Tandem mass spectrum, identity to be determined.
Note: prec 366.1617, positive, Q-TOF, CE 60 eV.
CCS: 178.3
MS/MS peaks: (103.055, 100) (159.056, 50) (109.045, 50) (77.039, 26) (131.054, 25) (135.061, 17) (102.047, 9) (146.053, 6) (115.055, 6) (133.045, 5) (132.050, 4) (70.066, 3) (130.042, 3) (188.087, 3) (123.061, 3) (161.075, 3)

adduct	[M+H]+
formula	C21H20FN3O2
smiles	O=C(Cc1n[nH]c(=O)c2ccccc12)N1CCCC1Cc1cccc(F)c1
